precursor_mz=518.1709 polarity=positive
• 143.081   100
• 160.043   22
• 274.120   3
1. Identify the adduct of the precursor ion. [M+H]+
2. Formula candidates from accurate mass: C23H27N5O7S (+1.0 ppm), C27H27F3NO4P (+1.2 ppm), C25H32N3O3PS2 (+2.6 ppm), C31H26ClF2NO2 (+3.1 ppm), C15H29ClF5N7O3S (-4.8 ppm); 204 CHNOPSFCl formulas within 5 ppm
3. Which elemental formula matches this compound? C23H27N5O7S
4. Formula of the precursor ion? C23H28N5O7S+
5. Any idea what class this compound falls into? Carboxylic acids and derivatives / Amino acids, peptides, and analogues
6. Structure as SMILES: CCN1CCN(C(=O)NC(C(=O)NC2C(=O)N3C2SC(C)(C)C3C(=O)O)c2ccccc2)C(=O)C1=O
7. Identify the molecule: piperacillin
8. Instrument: Orbitrap ID-X
9. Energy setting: NCE 15
